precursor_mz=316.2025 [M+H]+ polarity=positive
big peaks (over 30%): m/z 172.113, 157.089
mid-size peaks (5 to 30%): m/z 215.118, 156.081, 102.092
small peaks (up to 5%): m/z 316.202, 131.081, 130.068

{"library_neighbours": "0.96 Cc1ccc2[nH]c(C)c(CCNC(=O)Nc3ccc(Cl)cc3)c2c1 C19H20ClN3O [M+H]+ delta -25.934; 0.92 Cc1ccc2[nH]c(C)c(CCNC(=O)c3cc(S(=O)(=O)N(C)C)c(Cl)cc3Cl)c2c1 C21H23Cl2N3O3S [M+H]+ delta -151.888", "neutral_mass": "315.1947", "candidate_formulas": "C18H25N3O2 (+1.7 ppm), C8H23F2N9O2 (+3.0 ppm), C8H26FN9OS (-4.1 ppm); 18 CHNOPSFCl formulas within 10 ppm", "formula": "C18H25N3O2", "fragments": "215.118 C13H15N2O+; 172.113 C12H14N+; 157.089 C11H11N+; 156.081 C11H10N+; 102.092 C5H12NO+", "name": "3-[2-(1,6-dimethyl-1H-indol-3-yl)ethyl]-1-(oxan-4-yl)urea", "smiles": "Cc1ccc2c(CCNC(=O)NC3CCOCC3)cn(C)c2c1", "instrument": "Bruker timsTOF Pro 2", "collision_energy": "20/40/60 eV combined", "ccs": "169.9"}
